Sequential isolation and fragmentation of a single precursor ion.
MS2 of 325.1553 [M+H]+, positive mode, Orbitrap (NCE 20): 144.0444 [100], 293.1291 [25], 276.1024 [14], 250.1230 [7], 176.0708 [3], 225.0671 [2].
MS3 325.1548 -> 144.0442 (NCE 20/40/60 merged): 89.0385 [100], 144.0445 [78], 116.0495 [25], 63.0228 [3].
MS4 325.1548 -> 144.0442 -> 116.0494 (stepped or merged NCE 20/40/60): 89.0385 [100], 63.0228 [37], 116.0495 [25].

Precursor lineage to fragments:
C19H21N2O3+ -(C10H15NO2)-> C9H6NO+ -(CO)-> C8H6N+
Empirical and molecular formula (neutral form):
C19H20N2O3
SMILES:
c1(OC)cccc(C(CNC(=O)c2cc3ccccc3[nH]2)OC)c1
